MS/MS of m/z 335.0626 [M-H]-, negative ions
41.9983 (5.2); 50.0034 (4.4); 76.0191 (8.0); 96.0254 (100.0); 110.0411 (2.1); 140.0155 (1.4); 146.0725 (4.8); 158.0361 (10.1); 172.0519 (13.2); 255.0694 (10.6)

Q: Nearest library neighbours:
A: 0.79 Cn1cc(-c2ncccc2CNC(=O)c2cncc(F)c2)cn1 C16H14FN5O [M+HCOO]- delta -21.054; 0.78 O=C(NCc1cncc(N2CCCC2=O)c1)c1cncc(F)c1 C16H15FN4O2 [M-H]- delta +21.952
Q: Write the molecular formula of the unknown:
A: C14H13FN4O3S
Q: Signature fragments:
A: 41.9983 = cyanate
Q: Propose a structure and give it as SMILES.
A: CN1c2ccc(NC(=O)c3cncc(F)c3)cc2N(C)S1(=O)=O
Q: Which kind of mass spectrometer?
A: Orbitrap ID-X
Q: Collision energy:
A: NCE 60%
